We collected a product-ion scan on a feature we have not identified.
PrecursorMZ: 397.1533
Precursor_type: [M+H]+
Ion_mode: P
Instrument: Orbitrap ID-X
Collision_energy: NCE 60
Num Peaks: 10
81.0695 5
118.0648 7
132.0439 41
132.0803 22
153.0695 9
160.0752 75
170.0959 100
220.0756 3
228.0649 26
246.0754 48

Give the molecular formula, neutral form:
C25H20N2O3
Proposed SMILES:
Oc1c(C(=O)Nc2ccccc2-c2ccccc2)c(=O)n2c3c(cccc13)CCC2
